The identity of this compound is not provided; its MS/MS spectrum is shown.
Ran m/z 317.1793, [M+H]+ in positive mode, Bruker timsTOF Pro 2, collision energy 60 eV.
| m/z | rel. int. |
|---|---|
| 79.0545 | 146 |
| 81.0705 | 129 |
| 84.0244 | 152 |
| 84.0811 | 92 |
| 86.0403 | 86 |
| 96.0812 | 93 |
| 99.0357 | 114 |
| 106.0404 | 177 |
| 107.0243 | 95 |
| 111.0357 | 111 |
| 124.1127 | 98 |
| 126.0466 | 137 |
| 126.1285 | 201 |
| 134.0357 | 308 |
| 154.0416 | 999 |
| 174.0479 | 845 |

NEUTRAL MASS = 316.1711
PRECURSOR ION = C14H23F2N4O2+
FRAGMENTS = 174.0479 C6H6F2N3O+, 154.0416 C6H5FN3O+, 126.1285 C8H16N+, 106.0404 C5H4N3+, 79.0545 C6H7+
FORMULA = C14H22F2N4O2
RDBE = 5
GROUPS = alcohol, urea, pyrazole
SMILES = CC1(C)CC(O)CCN(C(=O)Nc2ccn(CC(F)F)n2)C1
